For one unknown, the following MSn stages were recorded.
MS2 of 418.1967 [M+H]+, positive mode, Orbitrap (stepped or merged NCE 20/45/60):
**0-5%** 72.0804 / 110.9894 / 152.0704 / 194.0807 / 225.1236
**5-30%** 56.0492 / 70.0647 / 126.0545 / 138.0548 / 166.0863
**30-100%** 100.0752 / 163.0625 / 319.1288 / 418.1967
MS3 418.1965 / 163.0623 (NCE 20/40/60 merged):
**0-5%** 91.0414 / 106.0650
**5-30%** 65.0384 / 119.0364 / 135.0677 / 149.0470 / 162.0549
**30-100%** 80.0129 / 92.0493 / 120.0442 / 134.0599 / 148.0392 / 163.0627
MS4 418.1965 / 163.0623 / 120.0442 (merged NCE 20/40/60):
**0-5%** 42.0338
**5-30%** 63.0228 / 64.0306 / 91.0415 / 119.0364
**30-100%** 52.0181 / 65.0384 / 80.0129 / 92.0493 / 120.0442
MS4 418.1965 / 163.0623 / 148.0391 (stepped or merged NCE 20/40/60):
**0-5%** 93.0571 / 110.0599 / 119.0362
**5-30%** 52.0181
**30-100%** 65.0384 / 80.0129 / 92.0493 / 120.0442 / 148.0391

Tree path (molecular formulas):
C21H28N3O6+, minus C12H19N2O4 gives C9H9NO2+, minus C2H3O gives C7H6NO+
C21H28N3O6+, minus C12H19N2O4 gives C9H9NO2+, minus CH3 gives C8H6NO2+
Formula: C21H27N3O6
Smiles: COc1ccc(NC(=O)Cn2cc(OC)c(=O)cc2CN2CCOCC2)cc1OC
